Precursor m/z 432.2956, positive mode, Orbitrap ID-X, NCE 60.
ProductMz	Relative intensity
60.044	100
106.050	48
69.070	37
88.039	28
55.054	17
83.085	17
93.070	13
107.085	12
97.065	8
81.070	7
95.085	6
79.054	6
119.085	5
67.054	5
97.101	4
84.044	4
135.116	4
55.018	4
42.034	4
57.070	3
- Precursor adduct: [M+H]+
- Theoretical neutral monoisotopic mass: 431.2883
- MolecularFormula: C22H41NO7
- Which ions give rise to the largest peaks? 107.085 C8H11+; 106.050 C3H8NO3+; 93.070 C7H9+; 88.039 C3H6NO2+; 83.085 C6H11+; 69.070 C5H9+; 60.044 C2H6NO+; 55.054 C4H7+
- Resolved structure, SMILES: CCC(C)CCC(O)CC(=O)OC(CCCCC(C)C)CC(=O)NC(CO)C(=O)O
